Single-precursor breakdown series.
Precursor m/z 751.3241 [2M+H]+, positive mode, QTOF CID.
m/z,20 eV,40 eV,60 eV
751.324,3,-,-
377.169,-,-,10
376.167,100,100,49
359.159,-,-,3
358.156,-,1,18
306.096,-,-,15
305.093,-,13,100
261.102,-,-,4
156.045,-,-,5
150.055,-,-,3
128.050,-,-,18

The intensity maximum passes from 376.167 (C22H22N3O3+) at low energy to 305.093 (C18H13N2O3+) at high energy.
FRAGMENTS	376.167 C22H22N3O3+; 358.156 C22H20N3O2+; 305.093 C18H13N2O3+; 128.050 C9H6N+
FORMULA	C22H21N3O3
SMILES	COc1ccc(C(=O)N2CCCC2)cc1NC(=O)c1ccc2ccccc2n1
NAME	N-[2-methoxy-5-(pyrrolidine-1-carbonyl)phenyl]quinoline-2-carboxamide
